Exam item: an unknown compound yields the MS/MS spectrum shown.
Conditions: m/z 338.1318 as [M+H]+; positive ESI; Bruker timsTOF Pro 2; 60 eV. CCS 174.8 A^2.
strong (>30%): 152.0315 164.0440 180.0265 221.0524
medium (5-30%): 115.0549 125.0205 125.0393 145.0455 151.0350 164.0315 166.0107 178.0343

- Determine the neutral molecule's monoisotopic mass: 337.1238
- Exercise: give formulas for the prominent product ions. 221.0524 C11H7F2N2O+; 178.0343 C9H4F2N2+; 164.0315 C9H4F2N+
- Assign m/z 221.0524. C11H7F2N2O+
- Give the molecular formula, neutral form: C16H17F2N3O3
- Notes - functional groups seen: ester; amide; methoxy; benzene ring; pyrazole; aryl fluoride
- Deduced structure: COC(=O)CCCNC(=O)c1cn(C)nc1-c1ccc(F)cc1F
